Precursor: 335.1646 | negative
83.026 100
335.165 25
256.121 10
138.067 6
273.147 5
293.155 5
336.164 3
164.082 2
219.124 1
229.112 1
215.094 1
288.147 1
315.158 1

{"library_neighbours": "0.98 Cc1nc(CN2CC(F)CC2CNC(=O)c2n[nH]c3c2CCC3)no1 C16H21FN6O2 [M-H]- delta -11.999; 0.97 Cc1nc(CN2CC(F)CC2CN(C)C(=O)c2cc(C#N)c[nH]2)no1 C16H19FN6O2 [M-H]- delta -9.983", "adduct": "[M-H]-", "formula": "C15H21FN6O2", "smiles": "Cc1nc(CN2CC(F)CC2CNC(=O)c2cc(CC)n[nH]2)no1", "instrument": "Bruker timsTOF Pro 2", "collision_energy": "20 eV", "ccs": "178.3"}
